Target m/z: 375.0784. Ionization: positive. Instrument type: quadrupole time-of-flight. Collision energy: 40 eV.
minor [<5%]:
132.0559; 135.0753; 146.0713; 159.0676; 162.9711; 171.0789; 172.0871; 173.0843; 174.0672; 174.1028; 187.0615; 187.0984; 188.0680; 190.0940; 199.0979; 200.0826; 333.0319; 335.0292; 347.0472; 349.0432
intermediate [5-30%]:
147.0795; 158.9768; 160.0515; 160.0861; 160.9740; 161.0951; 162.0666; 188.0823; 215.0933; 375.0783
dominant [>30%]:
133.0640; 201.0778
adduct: [M+H]+
neutral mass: 374.0701
precursor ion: C18H17Cl2N4O+
fragments: 347.0472 C16H13Cl2N4O+; 215.0933 C11H11N4O+; 201.0778 C10H9N4O+; 187.0615 C9H7N4O+; 162.0666 C8H8N3O+; 158.9768 C7H5Cl2+; 132.0559 C7H6N3+
neutral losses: C2H4 (ethylene) to 347.0472
formula: C18H16Cl2N4O
rdbe: 12
groups: amide, benzene ring, pyridine, imidazole, aryl chloride
smiles: Cn1cnc2cc(C(=O)N(Cc3ccc(Cl)c(Cl)c3)C3CC3)cnc21
